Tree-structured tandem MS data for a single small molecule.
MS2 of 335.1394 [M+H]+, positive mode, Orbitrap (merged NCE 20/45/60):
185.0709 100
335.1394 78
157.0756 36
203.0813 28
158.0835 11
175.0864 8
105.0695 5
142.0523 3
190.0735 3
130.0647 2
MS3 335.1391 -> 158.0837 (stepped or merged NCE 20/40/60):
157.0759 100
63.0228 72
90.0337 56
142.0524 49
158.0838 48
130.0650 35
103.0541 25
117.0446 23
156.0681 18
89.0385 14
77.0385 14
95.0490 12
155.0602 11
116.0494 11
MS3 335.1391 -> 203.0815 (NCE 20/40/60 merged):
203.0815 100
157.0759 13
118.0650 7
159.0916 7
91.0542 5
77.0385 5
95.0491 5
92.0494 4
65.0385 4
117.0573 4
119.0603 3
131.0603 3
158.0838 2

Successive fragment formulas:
C20H19N2O3+ -(C10H9O3)-> C10H10N2+
C20H19N2O3+ -(C9H8O)-> C11H11N2O2+
What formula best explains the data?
C20H18N2O3
Give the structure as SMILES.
Cc1ccc(C(=O)COC(=O)c2ccc3nc(C)c(C)nc3c2)cc1
Which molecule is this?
2-(4-methylphenyl)-2-oxoethyl 2,3-dimethyl-6-quinoxalinecarboxylate
